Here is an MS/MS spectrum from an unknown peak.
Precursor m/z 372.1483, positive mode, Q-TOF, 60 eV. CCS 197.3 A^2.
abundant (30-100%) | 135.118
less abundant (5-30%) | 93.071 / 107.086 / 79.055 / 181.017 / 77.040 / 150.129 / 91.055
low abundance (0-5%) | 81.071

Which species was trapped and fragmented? [M+H]+
What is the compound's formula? C20H22ClN3O2
Elucidated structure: O=C(Cn1cnc2ccc(Cl)cc2c1=O)NC12CC3CC(CC(C3)C1)C2
